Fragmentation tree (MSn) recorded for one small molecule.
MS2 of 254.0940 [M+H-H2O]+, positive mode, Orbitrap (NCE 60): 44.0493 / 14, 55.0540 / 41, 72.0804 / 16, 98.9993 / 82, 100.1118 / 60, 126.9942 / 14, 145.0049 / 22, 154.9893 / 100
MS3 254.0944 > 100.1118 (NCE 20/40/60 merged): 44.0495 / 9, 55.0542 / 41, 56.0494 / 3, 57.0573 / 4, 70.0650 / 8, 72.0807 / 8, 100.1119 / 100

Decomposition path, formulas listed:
C13H17ClNO2+ -(C7H3ClO2)-> C6H14N+
1. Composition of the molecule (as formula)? C13H18ClNO3
2. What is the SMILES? CCN(CC(C)(C)O)C(=O)c1cc(Cl)ccc1O
